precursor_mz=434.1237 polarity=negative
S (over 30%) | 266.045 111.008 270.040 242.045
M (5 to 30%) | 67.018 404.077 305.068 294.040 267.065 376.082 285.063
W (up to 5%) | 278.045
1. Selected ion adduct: [M-H]-
2. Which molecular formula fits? C24H21NO7
3. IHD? 15
4. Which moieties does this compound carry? amide, methoxy, benzene ring, furan
5. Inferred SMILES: COc1cc(-c2c(NC(=O)c3ccco3)oc3c(C)cccc3c2=O)cc(OC)c1OC
6. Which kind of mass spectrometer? Orbitrap ID-X
7. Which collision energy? NCE 60
